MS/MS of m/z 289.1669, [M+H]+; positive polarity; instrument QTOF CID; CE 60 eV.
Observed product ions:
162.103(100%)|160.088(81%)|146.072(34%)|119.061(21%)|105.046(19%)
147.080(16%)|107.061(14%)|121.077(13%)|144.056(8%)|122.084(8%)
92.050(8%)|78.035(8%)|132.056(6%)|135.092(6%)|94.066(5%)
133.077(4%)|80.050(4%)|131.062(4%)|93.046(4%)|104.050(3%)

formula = C15H20N4O2
smiles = C(=O)(c1cccc(N2CCN(C)C(=O)C2)n1)N1CCCC1
